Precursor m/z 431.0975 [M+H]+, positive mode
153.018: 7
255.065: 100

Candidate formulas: C21H18O10 (+0.5 ppm), C18H16ClFN8S (+2.6 ppm), C15H19F4N2O6P (-3.4 ppm), C19H24Cl2N2O3S (+4.1 ppm); 162 CHNOPSFCl formulas within 5 ppm
Predicted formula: C21H18O10
Write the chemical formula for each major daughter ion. 255.065 C15H11O4+, 153.018 C7H5O4+
Which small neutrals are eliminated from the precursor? C6H8O6 (an anhydro-hexuronic acid) to 255.065
Chemical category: Flavonoids / Flavonoid glycosides
Classify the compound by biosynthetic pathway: Shikimates and Phenylpropanoids / Flavonoids
Groups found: carboxylic acid; phenol; alcohol; glycoside; benzene ring
Assigned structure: O=C(O)C1OC(Oc2cc(O)c3c(=O)cc(-c4ccccc4)oc3c2)C(O)C(O)C1O
So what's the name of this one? Chrysin 7-glucuronide
Anyone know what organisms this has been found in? Scutellaria comosa, Scutellaria schachristanica, Scutellaria scandens, Scutellaria ramosissima and 7 more
Which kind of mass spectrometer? Orbitrap ID-X
Energy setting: NCE 60
